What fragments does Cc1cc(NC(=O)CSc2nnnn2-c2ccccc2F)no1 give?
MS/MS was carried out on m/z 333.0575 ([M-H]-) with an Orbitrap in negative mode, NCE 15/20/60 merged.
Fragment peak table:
strong (>30%): 135.036
medium (5-30%): 42.009 72.975 115.030 242.039 290.040
weak (<5%): 200.083
